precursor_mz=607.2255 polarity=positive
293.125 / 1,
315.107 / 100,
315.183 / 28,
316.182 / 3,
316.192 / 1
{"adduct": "[2M+Na]+", "neutral_mass": "292.1172", "formula": "C13H16N4O4", "instrument": "Bruker timsTOF Pro 2", "collision_energy": "20 eV", "ccs": "241.8"}
